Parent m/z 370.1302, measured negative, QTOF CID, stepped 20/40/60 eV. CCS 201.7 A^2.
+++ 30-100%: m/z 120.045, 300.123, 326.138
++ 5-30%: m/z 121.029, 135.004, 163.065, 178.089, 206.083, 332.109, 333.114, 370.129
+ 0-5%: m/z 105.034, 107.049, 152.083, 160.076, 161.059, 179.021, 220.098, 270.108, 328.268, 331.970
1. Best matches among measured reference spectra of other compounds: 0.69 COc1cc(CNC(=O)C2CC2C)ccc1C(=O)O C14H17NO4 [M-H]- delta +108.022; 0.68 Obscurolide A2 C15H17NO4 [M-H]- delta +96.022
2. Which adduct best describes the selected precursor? [M-H]-
3. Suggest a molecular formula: C20H21NO6
4. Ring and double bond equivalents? 11
5. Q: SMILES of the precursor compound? COc1ccc(CNC(=O)CCc2ccc3c(c2)OCCO3)cc1C(=O)O
